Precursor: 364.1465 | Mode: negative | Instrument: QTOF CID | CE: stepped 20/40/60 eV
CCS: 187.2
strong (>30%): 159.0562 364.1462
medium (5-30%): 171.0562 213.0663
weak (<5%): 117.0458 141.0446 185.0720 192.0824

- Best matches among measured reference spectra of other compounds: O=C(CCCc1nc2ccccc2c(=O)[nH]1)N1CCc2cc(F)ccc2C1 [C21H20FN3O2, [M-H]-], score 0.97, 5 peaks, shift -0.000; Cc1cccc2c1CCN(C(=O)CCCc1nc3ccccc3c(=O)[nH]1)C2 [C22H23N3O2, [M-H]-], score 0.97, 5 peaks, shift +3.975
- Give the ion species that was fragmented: [M-H]-
- So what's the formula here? C21H20FN3O2
- Main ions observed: 213.0663 C12H9N2O2-; 171.0562 C10H7N2O-; 159.0562 C9H7N2O-
- Which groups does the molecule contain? amide; benzene ring; pyrimidine; aryl fluoride
- What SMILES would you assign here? O=C(CCCc1nc2ccccc2c(=O)[nH]1)N1CCc2ccc(F)cc2C1
